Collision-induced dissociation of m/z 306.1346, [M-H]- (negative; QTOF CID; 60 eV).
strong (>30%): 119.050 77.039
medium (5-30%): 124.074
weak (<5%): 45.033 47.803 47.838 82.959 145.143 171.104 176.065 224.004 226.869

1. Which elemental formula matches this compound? C16H21NO5
2. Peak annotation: 119.050 C8H7O-; 77.039 C6H5-
3. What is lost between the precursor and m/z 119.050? C8H13NO4
4. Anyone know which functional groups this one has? carboxylic acid, amide, methoxy, benzene ring
5. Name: 2-methoxy-5-{[3-(oxolan-2-yl)propanamido]methyl}benzoic acid
6. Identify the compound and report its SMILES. C1CCC(CCC(=O)NCc2ccc(OC)c(C(=O)O)c2)O1
